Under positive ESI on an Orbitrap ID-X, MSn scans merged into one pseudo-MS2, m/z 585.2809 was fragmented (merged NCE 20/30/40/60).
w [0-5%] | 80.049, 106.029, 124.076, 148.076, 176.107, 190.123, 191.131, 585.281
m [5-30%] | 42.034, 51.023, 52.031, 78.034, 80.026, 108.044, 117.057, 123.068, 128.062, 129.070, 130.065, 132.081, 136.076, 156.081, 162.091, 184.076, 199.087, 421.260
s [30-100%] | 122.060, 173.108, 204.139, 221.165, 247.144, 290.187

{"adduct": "[M+H]+", "formula": "C32H36N6O5", "smiles": "O=C(Nc1ccc([N+](=O)[O-])cc1)NC(C)(Cc1c[nH]c2ccccc12)C(=O)NCC1(c2ccc(OC)cn2)CCCCC1"}
